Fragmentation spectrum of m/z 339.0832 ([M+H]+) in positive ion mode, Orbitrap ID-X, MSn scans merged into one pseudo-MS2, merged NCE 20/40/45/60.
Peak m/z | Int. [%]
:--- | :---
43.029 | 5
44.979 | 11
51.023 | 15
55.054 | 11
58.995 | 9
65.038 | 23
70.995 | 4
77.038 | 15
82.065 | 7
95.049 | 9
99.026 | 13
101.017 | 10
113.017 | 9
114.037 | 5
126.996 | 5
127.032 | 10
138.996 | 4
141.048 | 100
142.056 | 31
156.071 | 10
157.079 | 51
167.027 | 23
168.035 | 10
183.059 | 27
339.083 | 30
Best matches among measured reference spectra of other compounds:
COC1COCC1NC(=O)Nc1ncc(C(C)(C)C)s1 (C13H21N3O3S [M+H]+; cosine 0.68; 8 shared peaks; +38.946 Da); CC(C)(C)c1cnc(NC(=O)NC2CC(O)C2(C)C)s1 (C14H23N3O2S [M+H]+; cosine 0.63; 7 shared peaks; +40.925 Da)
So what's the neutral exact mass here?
338.0759
State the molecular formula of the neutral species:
C15H18N2O3S2
Determine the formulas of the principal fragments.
183.059 C8H11N2OS+; 167.027 C7H7N2OS+; 157.079 C7H13N2S+; 142.056 C6H10N2S+; 141.048 C6H9N2S+
Structure, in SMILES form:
N(C(=O)CS(=O)(=O)c1ccccc1)c1nc(C(C)(C)C)cs1
